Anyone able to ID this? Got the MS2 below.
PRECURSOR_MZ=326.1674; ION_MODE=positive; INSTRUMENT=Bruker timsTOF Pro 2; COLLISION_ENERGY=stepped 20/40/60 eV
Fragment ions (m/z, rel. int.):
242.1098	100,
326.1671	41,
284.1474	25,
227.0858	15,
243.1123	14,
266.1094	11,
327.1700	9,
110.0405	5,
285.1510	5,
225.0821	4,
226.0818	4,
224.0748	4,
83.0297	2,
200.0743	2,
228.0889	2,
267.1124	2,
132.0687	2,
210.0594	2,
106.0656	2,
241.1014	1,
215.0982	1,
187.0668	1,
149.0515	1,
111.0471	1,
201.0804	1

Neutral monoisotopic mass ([M+H]+): 326.1674 - 1.0073 = 325.1601 Da
Only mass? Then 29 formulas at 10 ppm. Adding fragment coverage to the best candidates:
C10H23N5O7 +1.2 ppm, 79%
C11H19N9O3 -3.0 ppm, 77%
C19H20FN3O +3.3 ppm, 80%
C12H28N3O3PS +3.8 ppm, 80%
C22H19N3 +6.8 ppm, 75%
Product-ion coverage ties C19H20FN3O with C12H28N3O3PS; formula assigned as C19H20FN3O (+3.3 ppm, RDBE 11).
Working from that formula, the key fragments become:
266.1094 C16H13FN3+, loss of C3H8O
242.1098 C14H13FN3+, loss of C5H8O
225.0821 C14H10FN2+, loss of C5H11NO
224.0748 C14H9FN2+, loss of C5H12NO
So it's CC(=O)Nc1c(C)cccc1-c1nc2ccc(F)cc2n1C(C)C, which fits C19H20FN3O.
